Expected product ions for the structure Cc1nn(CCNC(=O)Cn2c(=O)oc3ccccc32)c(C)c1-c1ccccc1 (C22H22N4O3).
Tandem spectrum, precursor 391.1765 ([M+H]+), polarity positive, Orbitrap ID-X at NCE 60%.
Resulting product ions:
95.0488 = 11%
104.0492 = 3%
105.0444 = 4%
148.0390 = 100%
173.1073 = 28%
219.0767 = 13%
